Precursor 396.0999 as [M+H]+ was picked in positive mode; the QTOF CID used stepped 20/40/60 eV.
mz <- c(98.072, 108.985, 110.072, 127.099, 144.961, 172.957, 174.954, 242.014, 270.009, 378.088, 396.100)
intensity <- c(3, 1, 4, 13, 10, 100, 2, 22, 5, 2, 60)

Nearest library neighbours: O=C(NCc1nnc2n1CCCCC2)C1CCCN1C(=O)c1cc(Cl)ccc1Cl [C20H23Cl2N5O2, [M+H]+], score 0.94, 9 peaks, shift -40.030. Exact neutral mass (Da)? 395.0916. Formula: C17H19Cl2N5O2. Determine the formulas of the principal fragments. 242.014 C11H10Cl2NO+; 172.957 C7H3Cl2O+; 127.099 C5H11N4+. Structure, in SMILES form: Cc1nnc(CNC(=O)C2CCCN2C(=O)c2cc(Cl)ccc2Cl)n1C.
